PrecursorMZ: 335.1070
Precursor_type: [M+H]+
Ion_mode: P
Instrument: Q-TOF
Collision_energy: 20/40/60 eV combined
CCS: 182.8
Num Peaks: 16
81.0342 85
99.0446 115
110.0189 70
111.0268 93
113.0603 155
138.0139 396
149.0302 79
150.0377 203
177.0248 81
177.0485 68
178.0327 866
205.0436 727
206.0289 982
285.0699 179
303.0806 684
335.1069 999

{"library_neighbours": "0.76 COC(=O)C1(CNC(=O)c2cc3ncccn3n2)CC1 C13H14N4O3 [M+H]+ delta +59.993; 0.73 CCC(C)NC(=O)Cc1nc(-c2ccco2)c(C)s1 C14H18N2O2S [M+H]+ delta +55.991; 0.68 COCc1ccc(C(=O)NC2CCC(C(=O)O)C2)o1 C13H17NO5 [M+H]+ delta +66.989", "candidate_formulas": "C15H23ClO4S (-2.5 ppm), C16H18N2O4S (+3.0 ppm), C9H13ClF2N10 (+4.8 ppm), C11H19ClN6O2S (+5.5 ppm); 90 CHNOPSFCl formulas within 10 ppm", "formula": "C16H18N2O4S", "name": "methyl 1-({2-[4-(furan-2-yl)-5-methyl-1,3-thiazol-2-yl]acetamido}methyl)cyclopropane-1-carboxylate", "smiles": "COC(=O)C1(CNC(=O)Cc2nc(-c3ccco3)c(C)s2)CC1"}
